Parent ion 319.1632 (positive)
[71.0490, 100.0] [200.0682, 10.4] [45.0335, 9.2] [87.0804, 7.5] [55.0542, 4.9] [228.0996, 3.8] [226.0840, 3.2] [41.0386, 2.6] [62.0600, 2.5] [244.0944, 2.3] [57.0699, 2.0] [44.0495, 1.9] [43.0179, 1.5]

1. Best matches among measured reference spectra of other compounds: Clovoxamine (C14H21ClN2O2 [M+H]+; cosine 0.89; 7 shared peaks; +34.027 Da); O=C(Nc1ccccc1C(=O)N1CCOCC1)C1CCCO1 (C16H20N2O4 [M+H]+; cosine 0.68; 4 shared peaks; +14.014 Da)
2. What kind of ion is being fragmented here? [M+H]+
3. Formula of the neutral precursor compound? C15H21F3N2O2
4. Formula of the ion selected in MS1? C15H22F3N2O2+
5. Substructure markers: 57.0699 = butyl cation
6. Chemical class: Benzene and substituted derivatives / Trifluoromethylbenzenes
7. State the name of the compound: fluvoxamine
8. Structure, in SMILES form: COCCCCC(=NOCCN)c1ccc(C(F)(F)F)cc1
9. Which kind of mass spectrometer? Orbitrap ID-X
10. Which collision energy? 30% (normalized)
